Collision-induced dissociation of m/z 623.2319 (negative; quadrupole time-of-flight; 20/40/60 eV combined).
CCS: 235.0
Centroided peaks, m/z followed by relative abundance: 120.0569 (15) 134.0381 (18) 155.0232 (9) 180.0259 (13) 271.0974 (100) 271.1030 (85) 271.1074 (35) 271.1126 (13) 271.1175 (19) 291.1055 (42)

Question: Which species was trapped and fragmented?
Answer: [2M-H]-
Question: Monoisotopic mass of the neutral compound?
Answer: 312.1198
Question: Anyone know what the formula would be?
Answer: C14H15F3N4O
Question: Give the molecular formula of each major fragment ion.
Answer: 271.1175 C12H14F3N4-; 120.0569 C6H6N3-
Question: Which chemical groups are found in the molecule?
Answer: urea; benzene ring; pyrazole; trifluoromethyl
Question: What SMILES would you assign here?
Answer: Cc1cc(NC(=O)NC(c2ccccc2)C(F)(F)F)n(C)n1
